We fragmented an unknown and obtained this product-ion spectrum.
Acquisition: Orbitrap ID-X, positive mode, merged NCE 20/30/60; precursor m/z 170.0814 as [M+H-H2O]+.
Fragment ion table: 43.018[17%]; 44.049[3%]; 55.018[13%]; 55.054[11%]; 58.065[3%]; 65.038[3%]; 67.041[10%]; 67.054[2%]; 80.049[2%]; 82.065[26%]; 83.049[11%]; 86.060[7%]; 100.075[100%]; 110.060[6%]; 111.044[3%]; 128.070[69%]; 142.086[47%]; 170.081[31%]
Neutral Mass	187.0845
Neutral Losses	CO (carbon monoxide) to 142.086, C2H2O (ketene) to 128.070
Formula	C8H13NO4
Class	Organic acids and derivatives > Keto acids and derivatives > Medium-chain keto acids and derivatives
Name	Alaremycin 2
Smiles	CC(=O)NC(C)C(=O)CCC(=O)O
